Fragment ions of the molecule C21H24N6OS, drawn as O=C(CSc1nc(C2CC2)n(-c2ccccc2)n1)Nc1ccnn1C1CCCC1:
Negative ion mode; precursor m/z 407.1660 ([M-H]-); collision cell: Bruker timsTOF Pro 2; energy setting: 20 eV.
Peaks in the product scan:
strong (>30%): 216.060 [C11H10N3S-] 333.184 407.166 [C21H23N6OS-]
medium (5-30%): 200.083
